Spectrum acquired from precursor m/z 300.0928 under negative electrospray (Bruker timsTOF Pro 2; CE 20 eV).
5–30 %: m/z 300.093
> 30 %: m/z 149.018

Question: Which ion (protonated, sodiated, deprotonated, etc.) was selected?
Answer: [M-H]-
Question: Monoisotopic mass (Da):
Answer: 301.0997
Question: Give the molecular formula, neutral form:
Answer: C14H15N5OS
Question: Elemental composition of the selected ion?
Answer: C14H14N5OS-
Question: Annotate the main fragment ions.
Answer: 149.018 C7H5N2S-
Question: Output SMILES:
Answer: O=C(NCCCn1ccnc1)Nc1nc2ccccc2s1
Question: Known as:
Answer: 1-(1,3-benzothiazol-2-yl)-3-[3-(1H-imidazol-1-yl)propyl]urea
